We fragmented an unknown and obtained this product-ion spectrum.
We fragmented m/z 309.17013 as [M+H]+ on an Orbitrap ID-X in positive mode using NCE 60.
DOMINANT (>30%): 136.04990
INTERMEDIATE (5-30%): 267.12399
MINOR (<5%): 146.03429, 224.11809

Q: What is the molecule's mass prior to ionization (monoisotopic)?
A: 308.1637
Q: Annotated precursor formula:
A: C18H21N4O+
Q: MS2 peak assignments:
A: 267.12399 C15H15N4O+
Q: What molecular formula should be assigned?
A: C18H20N4O
Q: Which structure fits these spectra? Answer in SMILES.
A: Cc1cc(C)cc(Nc2nc3ccncc3n(C(C)C)c2=O)c1
Q: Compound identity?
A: 2-[(3,5-DIMETHYLPHENYL)AMINO]-4-(PROPAN-2-YL)-3H,4H-PYRIDO[3,4-B]PYRAZIN-3-ONE
